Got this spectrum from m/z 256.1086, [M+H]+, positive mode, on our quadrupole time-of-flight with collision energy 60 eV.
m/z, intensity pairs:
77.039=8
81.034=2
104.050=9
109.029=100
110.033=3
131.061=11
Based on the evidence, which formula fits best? C14H13N3O2. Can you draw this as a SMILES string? Cc1occc1C(=O)NCc1nc2ccccc2[nH]1.
